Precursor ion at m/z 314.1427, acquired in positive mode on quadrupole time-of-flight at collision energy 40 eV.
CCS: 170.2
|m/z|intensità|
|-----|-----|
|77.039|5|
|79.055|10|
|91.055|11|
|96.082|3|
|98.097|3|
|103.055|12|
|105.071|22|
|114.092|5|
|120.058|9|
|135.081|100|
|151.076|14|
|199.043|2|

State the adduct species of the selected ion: [M+H]+
Loss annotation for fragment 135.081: C6H13NO3S
MolecularFormula: C15H23NO4S
Unsaturation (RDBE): 5
Moieties: alcohol; methoxy; sulfonamide; benzene ring; pyrrolidine
Report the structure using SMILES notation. O=S(=O)(c1cc(C)c(OC)cc1C)N1CC(C)C(CO)C1
